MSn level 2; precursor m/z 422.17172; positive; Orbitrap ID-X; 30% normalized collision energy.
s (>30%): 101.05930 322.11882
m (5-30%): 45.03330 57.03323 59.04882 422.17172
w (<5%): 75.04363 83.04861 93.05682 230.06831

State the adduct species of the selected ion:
[M+H]+
Formula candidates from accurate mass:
C29H21F2N (+0.6 ppm), C23H23N3O5 (+1.6 ppm), C19H27F3NO4P (+3.5 ppm); 74 CHNOPSFCl formulas within 5 ppm
Proposed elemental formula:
C23H23N3O5
Q: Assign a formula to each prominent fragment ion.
322.11882 C18H16N3O3+; 101.05930 C5H9O2+; 59.04882 C3H7O+; 57.03323 C3H5O+; 45.03330 C2H5O+
What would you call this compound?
GPR84 antagonist 8
SMILES:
O=c1nc(OCC2COCCO2)cc2n1CCc1cc(OCc3ccccn3)ccc1-2
